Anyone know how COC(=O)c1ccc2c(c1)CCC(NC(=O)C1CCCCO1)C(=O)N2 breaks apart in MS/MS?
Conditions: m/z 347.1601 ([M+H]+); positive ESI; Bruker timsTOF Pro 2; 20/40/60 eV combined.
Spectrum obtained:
```
> {190.087, 100}
> {235.108, 95}
> {85.065, 54}
> {347.161, 39}
> {164.071, 21}
> {130.065, 15}
> {158.060, 12}
> {131.073, 11}
> {67.054, 6}
> {245.092, 5}
> {315.134, 3}
> {329.150, 2}
```
